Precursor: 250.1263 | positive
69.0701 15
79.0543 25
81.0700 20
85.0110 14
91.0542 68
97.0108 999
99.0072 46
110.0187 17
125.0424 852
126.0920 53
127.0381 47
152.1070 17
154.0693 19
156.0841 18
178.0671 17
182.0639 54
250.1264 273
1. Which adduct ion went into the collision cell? [M+H-NH3]+
2. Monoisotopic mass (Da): 266.1453
3. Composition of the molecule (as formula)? C14H22N2OS
4. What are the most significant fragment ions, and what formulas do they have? 182.0639 C9H12NOS+; 126.0920 C7H12NO+; 125.0424 C7H9S+; 97.0108 C5H5S+
5. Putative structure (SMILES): CC(Cc1cccs1)N(C)C(=O)CC1(N)CCC1
6. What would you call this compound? 2-(1-aminocyclobutyl)-N-methyl-N-[1-(thiophen-2-yl)propan-2-yl]acetamide
7. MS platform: Bruker timsTOF Pro 2
8. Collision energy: 20/40/60 eV combined
9. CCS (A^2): 151.4
